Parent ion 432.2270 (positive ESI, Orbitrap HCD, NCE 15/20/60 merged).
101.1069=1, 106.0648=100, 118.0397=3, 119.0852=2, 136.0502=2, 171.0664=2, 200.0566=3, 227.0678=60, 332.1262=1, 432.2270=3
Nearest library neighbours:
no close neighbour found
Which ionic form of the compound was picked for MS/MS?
[M+H]+
Predicted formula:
C22H25N9O
Which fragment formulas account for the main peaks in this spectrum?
227.0678 C10H7N6O+, 106.0648 C7H8N+
Output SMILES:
CN1CCN(Cc2ccc(NC(=O)c3[nH]ncc3Nc3ncnc4[nH]ccc34)cc2)CC1
